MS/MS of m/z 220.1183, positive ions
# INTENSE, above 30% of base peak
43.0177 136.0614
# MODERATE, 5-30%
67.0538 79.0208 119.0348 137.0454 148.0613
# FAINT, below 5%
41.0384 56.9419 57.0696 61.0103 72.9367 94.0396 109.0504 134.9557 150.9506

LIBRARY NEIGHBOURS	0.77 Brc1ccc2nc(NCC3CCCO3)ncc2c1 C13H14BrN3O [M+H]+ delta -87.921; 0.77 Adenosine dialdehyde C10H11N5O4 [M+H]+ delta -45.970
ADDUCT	[M+H]+
CANDIDATE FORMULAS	C5H13F4N5 (+1.4 ppm), C9H17NO5 (+1.6 ppm), C10H21NS2 (-2.4 ppm), C10H13N5O (-4.5 ppm)
FORMULA	C10H13N5O
DIAGNOSTIC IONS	136.0614 = protonated adenine
RDBE	7
NP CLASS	Alkaloids; Pseudoalkaloids
GROUPS	alcohol; imidazole; pyrimidine
SMILES	[nH]1cnc2ncnc(NCC=C(C)CO)c12
NAME	trans-Zeatin
REPORTED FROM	Zea mays, Solanum lycopersicum and others
INSTRUMENT	Orbitrap ID-X
COLLISION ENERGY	60% (normalized)
